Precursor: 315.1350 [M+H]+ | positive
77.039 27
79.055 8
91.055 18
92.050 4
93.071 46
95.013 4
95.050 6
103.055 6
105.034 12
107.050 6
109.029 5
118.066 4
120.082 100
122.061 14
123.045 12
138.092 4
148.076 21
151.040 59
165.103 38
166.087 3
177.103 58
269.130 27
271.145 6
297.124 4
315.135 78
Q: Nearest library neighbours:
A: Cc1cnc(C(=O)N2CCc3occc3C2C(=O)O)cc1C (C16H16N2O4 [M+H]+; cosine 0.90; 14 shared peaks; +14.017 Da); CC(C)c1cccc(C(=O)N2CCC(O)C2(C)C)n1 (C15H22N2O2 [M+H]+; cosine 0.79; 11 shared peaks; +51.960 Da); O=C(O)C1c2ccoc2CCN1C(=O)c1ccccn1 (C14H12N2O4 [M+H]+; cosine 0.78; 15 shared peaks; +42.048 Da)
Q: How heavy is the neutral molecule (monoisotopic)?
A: 314.1267
Q: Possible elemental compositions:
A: C10H15F5N6 (-0.4 ppm), C10H24ClN4O3P (+0.9 ppm), C20H17F3 (-1.6 ppm), C17H18N2O4 (+3.4 ppm); 49 CHNOPSFCl formulas within 10 ppm
Q: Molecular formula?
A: C17H18N2O4
Q: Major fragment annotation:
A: 269.130 C16H17N2O2+; 177.103 C10H13N2O+; 165.103 C9H13N2O+; 151.040 C8H7O3+; 148.076 C9H10NO+; 120.082 C8H10N+; 93.071 C7H9+; 77.039 C6H5+
Q: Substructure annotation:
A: carboxylic acid, amide, pyridine, furan
Q: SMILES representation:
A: CC(C)c1cccc(C(=O)N2CCc3occc3C2C(=O)O)n1
Q: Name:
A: 5-[6-(propan-2-yl)pyridine-2-carbonyl]-4H,5H,6H,7H-furo[3,2-c]pyridine-4-carboxylic acid
Q: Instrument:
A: Bruker timsTOF Pro 2
Q: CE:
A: stepped 20/40/60 eV
